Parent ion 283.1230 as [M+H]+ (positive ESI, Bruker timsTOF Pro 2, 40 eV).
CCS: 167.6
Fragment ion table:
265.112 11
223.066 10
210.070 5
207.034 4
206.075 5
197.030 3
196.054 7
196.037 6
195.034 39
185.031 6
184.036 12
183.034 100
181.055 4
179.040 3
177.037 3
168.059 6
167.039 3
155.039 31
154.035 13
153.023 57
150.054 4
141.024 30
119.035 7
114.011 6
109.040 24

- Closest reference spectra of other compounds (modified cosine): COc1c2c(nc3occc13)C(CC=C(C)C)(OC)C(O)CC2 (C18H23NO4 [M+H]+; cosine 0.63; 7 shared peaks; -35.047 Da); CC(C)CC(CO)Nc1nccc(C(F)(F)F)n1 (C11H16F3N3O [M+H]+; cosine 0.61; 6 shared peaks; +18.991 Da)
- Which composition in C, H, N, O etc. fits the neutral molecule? C12H18N4O2S
- Peak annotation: 195.034 C7H7N4OS+, 183.034 C6H7N4OS+, 155.039 C5H7N4S+, 153.023 C5H5N4S+, 141.024 C4H5N4S+
- Compound: 4-[(2-ethyl-2-hydroxybutyl)amino]-5H,6H,7H-pyrimido[4,5-b][1,4]thiazin-6-one
- SMILES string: CCC(O)(CC)CNc1ncnc2c1NC(=O)CS2
